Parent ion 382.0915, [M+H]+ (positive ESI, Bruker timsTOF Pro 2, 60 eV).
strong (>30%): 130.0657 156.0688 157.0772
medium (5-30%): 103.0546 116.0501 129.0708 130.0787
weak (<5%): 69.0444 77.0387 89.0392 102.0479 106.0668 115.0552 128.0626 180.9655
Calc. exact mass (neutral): 381.0841
The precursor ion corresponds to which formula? C20H21BrN3+
Exercise: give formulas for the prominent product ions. 157.0772 C10H9N2+; 156.0688 C10H8N2+; 130.0787 C10H10+; 129.0708 C10H9+; 116.0501 C8H6N+; 115.0552 C9H7+; 103.0546 C8H7+
m/z 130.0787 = C10H10+
Fragment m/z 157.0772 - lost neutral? C10H12BrN
Give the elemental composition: C20H20BrN3
How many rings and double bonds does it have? 12
Moieties: secondary amine; benzene ring; imidazole; aryl bromide
Give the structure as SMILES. Brc1cccc(C2(CNC(c3ccccc3)c3ncc[nH]3)CC2)c1
